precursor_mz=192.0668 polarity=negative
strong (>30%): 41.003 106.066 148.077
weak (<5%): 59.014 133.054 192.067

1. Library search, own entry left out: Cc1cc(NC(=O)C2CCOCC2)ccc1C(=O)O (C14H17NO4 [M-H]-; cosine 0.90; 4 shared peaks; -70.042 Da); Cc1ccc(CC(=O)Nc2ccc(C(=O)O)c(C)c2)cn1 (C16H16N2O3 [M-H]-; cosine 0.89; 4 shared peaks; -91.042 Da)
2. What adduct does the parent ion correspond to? [M-H]-
3. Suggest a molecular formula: C10H11NO3
4. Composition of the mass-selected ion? C10H10NO3-
5. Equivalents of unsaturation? 6
6. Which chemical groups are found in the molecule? carboxylic acid; amide; benzene ring
7. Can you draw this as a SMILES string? CC(=O)N(C)c1ccc(C(=O)O)cc1
8. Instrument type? Orbitrap ID-X
9. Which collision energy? NCE 30%
